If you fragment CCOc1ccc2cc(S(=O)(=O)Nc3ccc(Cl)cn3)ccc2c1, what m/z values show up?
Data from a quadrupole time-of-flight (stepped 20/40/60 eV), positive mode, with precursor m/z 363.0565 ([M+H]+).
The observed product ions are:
**medium (5 to 30%)** 159.0446 187.0760 235.0428 [C12H11O3S+]
**strong (over 30%)** 115.0545 [C9H7+] 143.0497 [C10H7O+] 144.0572 171.0811 [C12H11O+] 363.0565 [C17H16ClN2O3S+]
Ion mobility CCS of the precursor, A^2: 181.0
